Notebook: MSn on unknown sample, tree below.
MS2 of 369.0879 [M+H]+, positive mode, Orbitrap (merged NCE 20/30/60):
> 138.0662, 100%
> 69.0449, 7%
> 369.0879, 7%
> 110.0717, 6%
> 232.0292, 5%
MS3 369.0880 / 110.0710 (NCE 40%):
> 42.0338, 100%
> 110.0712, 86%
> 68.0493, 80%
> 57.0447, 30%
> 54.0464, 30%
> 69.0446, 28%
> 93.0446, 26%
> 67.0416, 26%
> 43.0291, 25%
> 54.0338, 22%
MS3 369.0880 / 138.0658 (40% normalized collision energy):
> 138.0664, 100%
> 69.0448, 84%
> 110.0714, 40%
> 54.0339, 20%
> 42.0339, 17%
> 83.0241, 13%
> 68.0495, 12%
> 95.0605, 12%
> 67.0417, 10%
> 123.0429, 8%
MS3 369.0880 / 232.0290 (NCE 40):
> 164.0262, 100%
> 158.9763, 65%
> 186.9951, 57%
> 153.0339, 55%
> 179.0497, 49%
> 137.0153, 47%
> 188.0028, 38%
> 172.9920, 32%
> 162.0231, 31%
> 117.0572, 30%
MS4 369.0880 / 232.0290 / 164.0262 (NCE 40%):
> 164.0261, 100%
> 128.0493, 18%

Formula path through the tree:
C16H19Cl2N4O2+, minus C11H11Cl2NO2 gives C5H8N3+
C16H19Cl2N4O2+, minus C10H11Cl2NO gives C6H8N3O+
C16H19Cl2N4O2+, minus C6H7N3O gives C10H12Cl2NO+, minus CH5ClO gives C9H7ClN+
Q: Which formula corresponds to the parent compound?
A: C16H18Cl2N4O2
Q: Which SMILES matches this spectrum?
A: Cc1cc(NC(=O)N2CCOC(c3ccc(Cl)c(Cl)c3)C2)n(C)n1
Q: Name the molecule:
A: 2-(3,4-dichlorophenyl)-N-(1,3-dimethyl-1H-pyrazol-5-yl)morpholine-4-carboxamide
